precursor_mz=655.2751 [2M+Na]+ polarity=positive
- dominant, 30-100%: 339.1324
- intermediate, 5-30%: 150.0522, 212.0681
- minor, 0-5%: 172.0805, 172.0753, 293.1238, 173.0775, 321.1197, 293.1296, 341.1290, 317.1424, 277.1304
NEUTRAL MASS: 316.1423
FORMULA: C17H20N2O4
FRAGMENTS: 339.1324 C17H20N2NaO4+, 150.0522 C6H9NNaO2+
SMILES: CCn1cc(C(=O)N2CCCC(O)(C(=O)O)C2)c2ccccc21
INSTRUMENT: Bruker timsTOF Pro 2
COLLISION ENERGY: 40 eV
CCS: 252.2
